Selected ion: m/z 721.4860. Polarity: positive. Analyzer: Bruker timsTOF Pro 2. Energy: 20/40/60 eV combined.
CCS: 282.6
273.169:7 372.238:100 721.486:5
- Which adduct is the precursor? [2M+Na]+
- Which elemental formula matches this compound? C18H31N5O2
- Fragmentation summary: 372.238 C18H31N5NaO2+, 273.169 C13H22N4NaO+
- Canonical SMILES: CC(C)N(C)c1cnn(C2CCCN(C(=O)NC(C)(C)C)C2)c(=O)c1
